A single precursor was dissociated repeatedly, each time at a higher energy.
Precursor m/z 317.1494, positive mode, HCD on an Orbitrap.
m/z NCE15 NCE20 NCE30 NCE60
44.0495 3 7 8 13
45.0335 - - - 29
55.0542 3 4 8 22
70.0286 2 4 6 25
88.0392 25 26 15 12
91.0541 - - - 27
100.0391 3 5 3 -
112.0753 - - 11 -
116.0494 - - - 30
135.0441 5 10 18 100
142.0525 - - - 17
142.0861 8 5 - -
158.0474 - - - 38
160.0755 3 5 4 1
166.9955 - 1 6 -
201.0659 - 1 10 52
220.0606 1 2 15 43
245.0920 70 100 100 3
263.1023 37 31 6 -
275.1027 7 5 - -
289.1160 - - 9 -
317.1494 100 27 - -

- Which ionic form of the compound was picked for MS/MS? [M+H]+
- Major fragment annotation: 263.1023 C13H15N2O4+, 245.0920 C13H13N2O3+, 201.0659 C11H9N2O2+, 158.0474 C9H6N2O+, 142.0525 C9H6N2+, 116.0494 C8H6N+, 112.0753 C6H10NO+, 91.0541 C7H7+
- Identify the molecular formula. C17H20N2O4
- Please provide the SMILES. COc1ccccc1-c1cc(C(=O)N2CCOCCC2C)no1
